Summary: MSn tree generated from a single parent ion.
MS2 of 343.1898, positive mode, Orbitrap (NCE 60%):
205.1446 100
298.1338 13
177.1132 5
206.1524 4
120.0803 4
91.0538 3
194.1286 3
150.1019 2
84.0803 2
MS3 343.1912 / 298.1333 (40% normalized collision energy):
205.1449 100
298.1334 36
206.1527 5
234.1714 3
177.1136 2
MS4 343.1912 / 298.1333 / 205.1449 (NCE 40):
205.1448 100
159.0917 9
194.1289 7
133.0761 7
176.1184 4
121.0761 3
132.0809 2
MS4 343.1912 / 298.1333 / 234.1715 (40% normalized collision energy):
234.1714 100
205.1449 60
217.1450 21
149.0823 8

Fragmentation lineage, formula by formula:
C14H27N6O2S+, minus C2H7N gives C12H20N5O2S+, minus CH3NO2S gives C11H17N4+
C14H27N6O2S+, minus C2H7N gives C12H20N5O2S+, minus O2S gives C12H20N5+
Question: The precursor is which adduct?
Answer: [M+H]+
Question: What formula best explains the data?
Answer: C14H26N6O2S
Question: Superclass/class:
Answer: Organic nitrogen compounds > Organonitrogen compounds > Amines
Question: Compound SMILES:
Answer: Cc1cc(N2CCCCC2)nc(NCCNS(=O)(=O)N(C)C)n1
